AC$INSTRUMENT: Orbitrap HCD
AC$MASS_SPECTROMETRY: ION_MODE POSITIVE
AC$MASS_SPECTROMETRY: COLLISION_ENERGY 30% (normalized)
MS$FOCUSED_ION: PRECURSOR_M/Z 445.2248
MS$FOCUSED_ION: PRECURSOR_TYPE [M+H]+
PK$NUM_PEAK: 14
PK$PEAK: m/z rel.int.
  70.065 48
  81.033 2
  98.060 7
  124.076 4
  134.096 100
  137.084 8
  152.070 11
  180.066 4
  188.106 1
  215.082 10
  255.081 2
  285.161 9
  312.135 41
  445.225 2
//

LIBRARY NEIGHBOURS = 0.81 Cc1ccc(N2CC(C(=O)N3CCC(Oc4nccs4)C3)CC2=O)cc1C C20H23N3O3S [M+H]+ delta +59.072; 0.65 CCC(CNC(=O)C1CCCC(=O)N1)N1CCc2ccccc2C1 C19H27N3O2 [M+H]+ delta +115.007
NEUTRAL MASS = 444.2161
FORMULA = C26H28N4O3
FRAGMENTS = 312.135 C17H18N3O3+, 285.161 C17H21N2O2+, 215.082 C12H11N2O2+, 152.070 C8H10NO2+, 137.084 C8H11NO+, 134.096 C9H12N+, 98.060 C5H8NO+, 70.065 C4H8N+
DIAGNOSTIC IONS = 70.065 = pyrrolinium (proline/pyrrolidine immonium)
NAME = 1-(3,4-DIMETHYLPHENYL)-4-{2-[3-(4-METHYLPHENYL)-1,2,4-OXADIAZOL-5-YL]PYRROLIDINE-1-CARBONYL}PYRROLIDIN-2-ONE
SMILES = Cc1ccc(-c2noc(C3CCCN3C(=O)C3CC(=O)N(c4ccc(C)c(C)c4)C3)n2)cc1
